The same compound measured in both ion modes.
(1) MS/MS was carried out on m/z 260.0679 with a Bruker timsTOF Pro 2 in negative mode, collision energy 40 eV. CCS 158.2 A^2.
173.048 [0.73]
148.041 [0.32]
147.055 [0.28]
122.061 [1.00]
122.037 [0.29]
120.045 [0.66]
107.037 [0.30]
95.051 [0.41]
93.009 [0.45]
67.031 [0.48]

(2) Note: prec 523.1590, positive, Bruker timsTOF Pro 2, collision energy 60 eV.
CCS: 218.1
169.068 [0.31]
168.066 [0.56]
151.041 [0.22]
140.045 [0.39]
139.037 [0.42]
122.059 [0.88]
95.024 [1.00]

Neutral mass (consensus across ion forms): 261.0752 from 260.0679 as [M-H]-, 261.0759 from 523.1590 as [2M+H]+
What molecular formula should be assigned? C12H11N3O4. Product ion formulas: from the [M-H]- precursor, 122.061 C7H8NO-, 120.045 C7H6NO-, 95.051 C6H7O-, 93.009 C4HN2O-, 67.031 C3H3N2-. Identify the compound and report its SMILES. O=C(O)C1c2ccoc2CCN1C(=O)c1cn[nH]c1. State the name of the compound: 5-(1H-pyrazole-4-carbonyl)-4H,5H,6H,7H-furo[3,2-c]pyridine-4-carboxylic acid.
